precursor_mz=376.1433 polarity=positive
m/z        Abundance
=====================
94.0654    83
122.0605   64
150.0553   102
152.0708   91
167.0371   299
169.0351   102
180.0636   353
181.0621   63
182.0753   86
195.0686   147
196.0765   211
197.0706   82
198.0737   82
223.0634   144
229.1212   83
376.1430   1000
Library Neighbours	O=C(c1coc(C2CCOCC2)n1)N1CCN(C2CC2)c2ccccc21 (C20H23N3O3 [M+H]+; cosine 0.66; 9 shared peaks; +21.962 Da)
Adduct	[M+H]+
Formula	C19H22ClN3O3
Precursor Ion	C19H23ClN3O3+
Fragments	223.0634 C11H12ClN2O+; 195.0686 C10H12ClN2+; 167.0371 C8H8ClN2+; 152.0708 C8H10NO2+; 150.0553 C8H8NO2+; 122.0605 C7H8NO+; 94.0654 C6H8N+
Rdbe	10
Smiles	C1COCCC1c1nc(C(=O)N2CCCN(C)c3ccc(Cl)cc32)co1
Name	7-chloro-1-methyl-5-[2-(oxan-4-yl)-1,3-oxazole-4-carbonyl]-2,3,4,5-tetrahydro-1H-1,5-benzodiazepine
Instrument	Bruker timsTOF Pro 2
Collision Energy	20/40/60 eV combined
Ccs	187.1
